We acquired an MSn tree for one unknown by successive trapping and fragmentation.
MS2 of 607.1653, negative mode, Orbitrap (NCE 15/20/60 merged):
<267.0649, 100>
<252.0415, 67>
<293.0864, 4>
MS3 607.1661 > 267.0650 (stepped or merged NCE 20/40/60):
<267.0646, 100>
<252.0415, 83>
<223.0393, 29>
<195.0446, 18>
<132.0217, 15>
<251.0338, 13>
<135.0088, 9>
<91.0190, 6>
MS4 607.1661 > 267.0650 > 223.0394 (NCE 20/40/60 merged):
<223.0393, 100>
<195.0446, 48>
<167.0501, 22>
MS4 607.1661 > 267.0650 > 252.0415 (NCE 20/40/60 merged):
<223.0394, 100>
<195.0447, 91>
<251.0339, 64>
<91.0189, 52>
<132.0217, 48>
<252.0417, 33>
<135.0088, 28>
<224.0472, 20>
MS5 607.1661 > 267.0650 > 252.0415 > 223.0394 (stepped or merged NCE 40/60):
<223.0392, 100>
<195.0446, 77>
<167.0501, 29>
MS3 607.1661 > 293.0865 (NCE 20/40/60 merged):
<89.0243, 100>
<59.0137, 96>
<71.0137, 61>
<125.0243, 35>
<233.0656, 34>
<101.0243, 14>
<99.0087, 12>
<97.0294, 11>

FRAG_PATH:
C28H31O15- -(C12H20O11)-> C16H11O4- -(C2H4O)-> C14H7O3-
C28H31O15- -(C12H20O11)-> C16H11O4- -(CH3)-> C15H8O4- -(CHO)-> C14H7O3-
C28H31O15- -(C17H14O6)-> C11H17O9-
1. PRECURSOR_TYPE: [M+HCOO]-
2. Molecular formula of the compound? C27H30O13
3. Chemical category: Isoflavonoid O-glycosides
4. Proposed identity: 4'-Methoxy-7-[6-O-D-apio-beta-D-furanosyl-beta-D-glucopyranosyloxy]isoflavone
5. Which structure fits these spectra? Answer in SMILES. COc1ccc(-c2coc3cc(OC4OC(COC5OCC(O)(CO)C5O)C(O)C(O)C4O)ccc3c2=O)cc1
